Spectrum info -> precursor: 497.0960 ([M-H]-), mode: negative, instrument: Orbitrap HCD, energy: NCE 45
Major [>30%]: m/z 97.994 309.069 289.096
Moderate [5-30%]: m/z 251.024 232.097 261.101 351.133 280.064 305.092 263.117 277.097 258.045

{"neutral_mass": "498.1032", "formula": "C23H22N4O5S2", "precursor_ion": "C23H21N4O5S2-", "fragments": "280.064 C13H14NO4S-", "smiles": "CCOC(=O)C1(C)C=C(Nc2ccc(S(=O)(=O)Nc3nccs3)cc2)C(=O)N1c1ccccc1"}
